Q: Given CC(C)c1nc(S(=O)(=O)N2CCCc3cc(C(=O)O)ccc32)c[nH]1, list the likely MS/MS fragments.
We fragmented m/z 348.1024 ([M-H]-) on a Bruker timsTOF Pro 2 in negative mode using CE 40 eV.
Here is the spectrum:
data = [
    (65.0145,2),
    (108.0692,100),
    (109.0409,17),
    (124.0640,76),
    (172.0310,24)
]
Collision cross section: 179.0
